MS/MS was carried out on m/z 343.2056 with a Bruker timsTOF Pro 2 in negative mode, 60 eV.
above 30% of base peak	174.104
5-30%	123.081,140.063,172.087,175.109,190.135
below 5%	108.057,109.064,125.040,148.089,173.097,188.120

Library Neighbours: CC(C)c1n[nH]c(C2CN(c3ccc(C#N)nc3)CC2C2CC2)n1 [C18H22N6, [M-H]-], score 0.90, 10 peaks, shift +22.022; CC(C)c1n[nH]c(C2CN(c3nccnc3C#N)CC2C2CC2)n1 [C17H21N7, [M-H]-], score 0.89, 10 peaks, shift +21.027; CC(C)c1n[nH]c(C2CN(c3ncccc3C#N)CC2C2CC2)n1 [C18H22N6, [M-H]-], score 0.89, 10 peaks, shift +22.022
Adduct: [M-H]-
Candidate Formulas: C18H25FN6 (+1.2 ppm), C18H33O4P (+3.6 ppm), C13H28N8OS (+6.4 ppm), C22H29FO2 (-6.6 ppm), C13H31F2N4O2P (-7.0 ppm); 26 CHNOPSFCl formulas within 10 ppm
Formula: C18H25FN6
Smiles: C1C(c2nc(C(C)C)n[nH]2)C(C2CC2)CN1c1ncnc(CC)c1F
